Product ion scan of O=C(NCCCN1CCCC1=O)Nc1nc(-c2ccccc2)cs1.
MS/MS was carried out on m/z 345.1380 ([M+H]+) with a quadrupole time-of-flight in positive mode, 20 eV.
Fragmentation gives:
DOMINANT, above 30% of base peak: 126.092 [C7H12NO+]	143.118 [C7H15N2O+]	203.028 [C10H7N2OS+]. MINOR, below 5%: 169.098 [C8H13N2O2+]	177.049 [C9H9N2S+].
Collision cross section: 181.0
